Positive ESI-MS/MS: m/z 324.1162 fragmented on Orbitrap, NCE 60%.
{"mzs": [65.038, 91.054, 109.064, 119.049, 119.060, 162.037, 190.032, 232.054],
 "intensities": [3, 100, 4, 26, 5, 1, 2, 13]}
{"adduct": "[M+H]+", "formula": "C18H17N3OS", "smiles": "Cc1ccc(C(=O)c2sc(NCc3ccccc3)nc2N)cc1"}
